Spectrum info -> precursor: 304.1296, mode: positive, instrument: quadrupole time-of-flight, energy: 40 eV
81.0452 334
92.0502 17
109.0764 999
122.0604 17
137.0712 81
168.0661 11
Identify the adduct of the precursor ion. [M+H]+. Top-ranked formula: C15H17N3O4. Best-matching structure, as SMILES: CCn1ccc(CC(=O)Nc2cccc(OCC(=O)O)c2)n1.
